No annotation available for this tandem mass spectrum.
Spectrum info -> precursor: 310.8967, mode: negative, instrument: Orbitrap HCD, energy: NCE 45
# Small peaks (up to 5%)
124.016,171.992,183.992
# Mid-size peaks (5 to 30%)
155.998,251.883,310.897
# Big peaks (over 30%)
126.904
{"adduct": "[M-H]-", "formula": "C8H6ClIO3", "smiles": "COC(=O)c1cc(Cl)c(O)c(I)c1"}
